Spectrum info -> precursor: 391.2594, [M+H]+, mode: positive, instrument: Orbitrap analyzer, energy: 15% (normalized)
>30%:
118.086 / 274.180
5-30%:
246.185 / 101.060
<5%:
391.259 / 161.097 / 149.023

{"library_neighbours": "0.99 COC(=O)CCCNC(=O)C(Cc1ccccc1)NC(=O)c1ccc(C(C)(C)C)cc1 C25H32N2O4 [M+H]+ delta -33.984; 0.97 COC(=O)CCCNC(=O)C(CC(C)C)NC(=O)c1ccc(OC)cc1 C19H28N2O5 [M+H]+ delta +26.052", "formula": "C22H34N2O4", "fragments": "274.180 C17H24NO2+; 246.185 C16H24NO+; 161.097 C11H13O+; 118.086 C5H12NO2+; 101.060 C5H9O2+", "groups": "ester; amide; methoxy; benzene ring", "smiles": "COC(=O)CCCNC(=O)C(CC(C)C)NC(=O)c1ccc(C(C)(C)C)cc1"}
